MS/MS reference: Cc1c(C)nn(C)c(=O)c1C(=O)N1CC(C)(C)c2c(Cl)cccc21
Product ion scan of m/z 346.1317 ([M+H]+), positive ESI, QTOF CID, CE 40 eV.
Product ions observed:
strong (>30%): 136.0401 165.0666
medium (5-30%): 108.0451 137.0719
weak (<5%): 80.0497 92.0501
Collision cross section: 177.4
